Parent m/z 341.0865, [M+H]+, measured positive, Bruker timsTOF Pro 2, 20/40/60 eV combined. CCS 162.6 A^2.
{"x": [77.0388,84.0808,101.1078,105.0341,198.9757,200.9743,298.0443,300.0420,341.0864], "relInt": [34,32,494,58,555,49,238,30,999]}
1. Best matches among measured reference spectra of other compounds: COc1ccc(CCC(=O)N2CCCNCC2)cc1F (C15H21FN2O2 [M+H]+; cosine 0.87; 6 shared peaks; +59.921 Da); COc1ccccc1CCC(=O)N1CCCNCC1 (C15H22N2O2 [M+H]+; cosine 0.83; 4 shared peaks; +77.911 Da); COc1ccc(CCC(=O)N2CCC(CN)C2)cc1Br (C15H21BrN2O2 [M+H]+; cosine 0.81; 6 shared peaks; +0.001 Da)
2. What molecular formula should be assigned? C15H21BrN2O2
3. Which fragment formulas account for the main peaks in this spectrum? 298.0443 C13H17BrNO2+, 198.9757 C8H8BrO+, 101.1078 C5H13N2+
4. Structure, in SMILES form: COc1ccc(CCC(=O)N2CCCNCC2)cc1Br
